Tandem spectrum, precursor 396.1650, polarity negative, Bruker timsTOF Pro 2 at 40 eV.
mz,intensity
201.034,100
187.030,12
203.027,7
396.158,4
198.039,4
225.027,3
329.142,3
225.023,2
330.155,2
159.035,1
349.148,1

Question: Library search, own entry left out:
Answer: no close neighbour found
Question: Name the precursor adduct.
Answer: [M-H]-
Question: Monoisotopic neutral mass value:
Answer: 397.1726
Question: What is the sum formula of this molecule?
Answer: C18H22F3N5O2
Question: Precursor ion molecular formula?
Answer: C18H21F3N5O2-
Question: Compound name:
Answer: 4-[(2S)-2-hydroxypropyl]-N-[1-phenyl-5-(trifluoromethyl)-1H-pyrazol-4-yl]piperazine-1-carboxamide
Question: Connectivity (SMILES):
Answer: c1ccccc1-n1ncc(NC(=O)N2CCN(CC(C)O)CC2)c1C(F)(F)F
